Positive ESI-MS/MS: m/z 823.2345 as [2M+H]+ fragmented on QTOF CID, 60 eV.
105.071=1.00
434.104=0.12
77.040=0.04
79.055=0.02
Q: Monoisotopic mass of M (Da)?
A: 411.1140
Q: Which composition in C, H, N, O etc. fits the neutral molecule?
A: C22H21NO5S
Q: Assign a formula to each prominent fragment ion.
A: 105.071 C8H9+; 77.040 C6H5+
Q: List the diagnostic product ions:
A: 77.040 = phenyl
Q: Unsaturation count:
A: 13
Q: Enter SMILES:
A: Cc1ccc(CN(C(=O)c2cc3ccccc3oc2=O)C2CCS(=O)(=O)C2)cc1
